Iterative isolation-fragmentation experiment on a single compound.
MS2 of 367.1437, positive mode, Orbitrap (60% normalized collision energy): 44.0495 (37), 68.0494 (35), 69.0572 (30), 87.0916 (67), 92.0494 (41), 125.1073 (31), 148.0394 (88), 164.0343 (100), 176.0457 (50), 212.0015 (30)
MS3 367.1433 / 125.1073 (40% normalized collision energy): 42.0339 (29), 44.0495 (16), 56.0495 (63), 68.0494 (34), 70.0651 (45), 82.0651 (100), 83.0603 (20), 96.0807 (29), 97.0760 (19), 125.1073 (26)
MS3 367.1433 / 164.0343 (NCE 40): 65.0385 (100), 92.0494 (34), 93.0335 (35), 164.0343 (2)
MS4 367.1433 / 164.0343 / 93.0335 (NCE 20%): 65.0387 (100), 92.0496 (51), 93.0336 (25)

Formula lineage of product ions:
C16H23N4O4S+, minus C9H10N2O4S gives C7H13N2+
adduct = [M+H]+
formula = C16H22N4O4S
smiles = Cn1c(=O)oc2cc(S(=O)(=O)N3CCC(N4CCNCC4)C3)ccc21
